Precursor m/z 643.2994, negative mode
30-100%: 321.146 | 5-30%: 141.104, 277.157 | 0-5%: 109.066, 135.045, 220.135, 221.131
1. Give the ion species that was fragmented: [2M-H]-
2. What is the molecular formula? C16H22N2O5
3. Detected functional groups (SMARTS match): carboxylic acid, amide, piperidine, furan
4. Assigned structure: CCc1oc(C(=O)N2CC(C(=O)NC)CCC2C(=O)O)cc1C
5. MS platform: Bruker timsTOF Pro 2
6. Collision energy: stepped 20/40/60 eV
7. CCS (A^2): 245.6
